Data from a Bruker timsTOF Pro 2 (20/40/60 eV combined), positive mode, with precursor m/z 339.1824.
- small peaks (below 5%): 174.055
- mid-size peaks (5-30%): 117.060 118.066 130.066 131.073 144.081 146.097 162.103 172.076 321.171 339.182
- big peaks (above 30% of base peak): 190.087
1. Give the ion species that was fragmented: [M+H]+
2. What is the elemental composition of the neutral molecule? C19H22N4O2
3. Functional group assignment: carboxylic acid, aniline nitrogen, benzene ring
4. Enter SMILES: O=C(O)c1cccc2c1CCCN2Cc1nnc(C2CC2)n1C1CC1
